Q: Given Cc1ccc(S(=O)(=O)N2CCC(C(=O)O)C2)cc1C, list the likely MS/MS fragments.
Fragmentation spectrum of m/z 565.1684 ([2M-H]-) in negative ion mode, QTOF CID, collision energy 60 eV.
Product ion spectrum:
moderate | 169.0328, 184.0435, 282.0801
intense | 238.0911
CCS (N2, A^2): 218.2
